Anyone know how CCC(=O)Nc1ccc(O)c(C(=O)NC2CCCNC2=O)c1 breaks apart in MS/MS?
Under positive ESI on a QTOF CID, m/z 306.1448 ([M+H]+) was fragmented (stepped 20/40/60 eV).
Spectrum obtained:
70.066 = 42 <C4H8N+>
80.050 = 19 <C5H6N+>
81.034 = 3 <C5H5O+>
97.076 = 6 <C5H9N2+>
108.045 = 23 <C6H6NO+>
115.087 = 94 <C5H11N2O+>
136.040 = 4 <C7H6NO2+>
136.076 = 4 <C8H10NO+>
164.071 = 8 <C9H10NO2+>
192.066 = 100 <C10H10NO3+>
288.134 = 8 <C15H18N3O3+>
306.145 = 19 <C15H20N3O4+>
CCS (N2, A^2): 175.5
